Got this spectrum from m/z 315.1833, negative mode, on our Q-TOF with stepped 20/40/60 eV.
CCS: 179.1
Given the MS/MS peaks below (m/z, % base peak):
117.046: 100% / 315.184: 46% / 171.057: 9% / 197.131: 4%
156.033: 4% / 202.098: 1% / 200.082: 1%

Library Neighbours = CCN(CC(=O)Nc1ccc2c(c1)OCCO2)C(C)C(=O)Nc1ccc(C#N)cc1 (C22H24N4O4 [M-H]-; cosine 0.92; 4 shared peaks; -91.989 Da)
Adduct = [M-H]-
Formula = C17H24N4O2
Precursor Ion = C17H23N4O2-
Groups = amide; tertiary amine; nitrile; benzene ring
Smiles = c1ccc(NC(=O)C(C)N(C)CC(=O)NC(C)(C)C)c(C#N)c1
